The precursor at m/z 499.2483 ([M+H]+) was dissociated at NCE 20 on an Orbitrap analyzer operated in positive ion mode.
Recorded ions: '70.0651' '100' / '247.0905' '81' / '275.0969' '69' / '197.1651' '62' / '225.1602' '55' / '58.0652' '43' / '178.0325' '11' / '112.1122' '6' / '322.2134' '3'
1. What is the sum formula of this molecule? C25H34N6O3S
2. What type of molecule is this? Carboxylic acids and derivatives / Amino acids, peptides, and analogues
3. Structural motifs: amide; secondary amine; benzene ring; pyrrolidine
4. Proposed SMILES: c1(NC(=O)C2CCCN2C(=O)C(NC(=O)C(C)NC)C2CCCCC2)snnc1-c1ccccc1
